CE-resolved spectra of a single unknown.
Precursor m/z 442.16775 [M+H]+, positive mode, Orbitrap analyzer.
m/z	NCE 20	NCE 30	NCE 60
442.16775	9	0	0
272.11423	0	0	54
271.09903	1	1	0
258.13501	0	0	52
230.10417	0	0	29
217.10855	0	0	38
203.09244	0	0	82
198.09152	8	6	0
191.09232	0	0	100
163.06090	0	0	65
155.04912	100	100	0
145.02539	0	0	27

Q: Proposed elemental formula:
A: C25H20FN5O2
Q: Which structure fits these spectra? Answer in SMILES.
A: c12cnn(CCNC(=O)c3cccc4ccccc34)c1ncn(Cc1ccc(F)cc1)c2=O
